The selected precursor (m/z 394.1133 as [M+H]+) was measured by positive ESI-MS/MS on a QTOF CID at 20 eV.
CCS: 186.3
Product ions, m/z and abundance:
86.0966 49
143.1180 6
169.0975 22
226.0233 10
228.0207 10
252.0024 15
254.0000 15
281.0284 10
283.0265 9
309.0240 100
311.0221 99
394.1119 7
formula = C18H24BrN3O2
smiles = O=C(CNC(=O)N1CCCC1c1ccc(Br)cc1)N1CCCCC1
